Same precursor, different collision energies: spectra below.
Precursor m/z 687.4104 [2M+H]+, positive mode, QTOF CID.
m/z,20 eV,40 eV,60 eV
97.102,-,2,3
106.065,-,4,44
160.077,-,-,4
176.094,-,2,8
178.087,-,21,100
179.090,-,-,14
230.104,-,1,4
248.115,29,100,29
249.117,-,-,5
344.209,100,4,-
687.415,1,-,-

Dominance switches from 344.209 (C18H26N5O2+) to 178.087 (C10H12NO2+) across the collision energy range.
{"fragments": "344.209 C18H26N5O2+, 248.115 C11H14N5O2+, 178.087 C10H12NO2+, 106.065 C7H8N+", "formula": "C18H25N5O2", "smiles": "CC(OC1CCCCCC1)C(=O)Nc1ccc(Cc2nnn[nH]2)cc1"}
